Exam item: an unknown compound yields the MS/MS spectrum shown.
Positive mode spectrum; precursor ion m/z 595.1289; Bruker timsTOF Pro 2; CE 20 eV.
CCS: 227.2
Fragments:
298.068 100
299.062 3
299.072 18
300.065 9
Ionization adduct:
[2M+H]+
Top-ranked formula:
C12H15N3O2S2
Which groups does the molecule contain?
thioether, benzene ring
Structure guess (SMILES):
CSc1ccc(OCCn2cnnc2S(C)=O)cc1
